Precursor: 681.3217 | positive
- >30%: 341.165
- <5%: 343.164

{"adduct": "[2M+H]+", "formula": "C15H24N4O3S", "precursor_ion": "C30H49N8O6S2+", "instrument": "Bruker timsTOF Pro 2", "collision_energy": "20 eV", "ccs": "261.2"}
